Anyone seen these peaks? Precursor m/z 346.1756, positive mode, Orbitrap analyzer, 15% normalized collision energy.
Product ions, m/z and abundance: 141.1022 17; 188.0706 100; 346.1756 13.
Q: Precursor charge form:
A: [M+H]+
Q: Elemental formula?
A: C18H23N3O4
Q: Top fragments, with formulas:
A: 188.0706 C11H10NO2+, 141.1022 C7H13N2O+
Q: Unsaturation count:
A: 9
Q: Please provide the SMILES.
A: C1C(CNC(C)=O)OCCN1C(=O)c1ccc2c(c1)CCC(=O)N2C
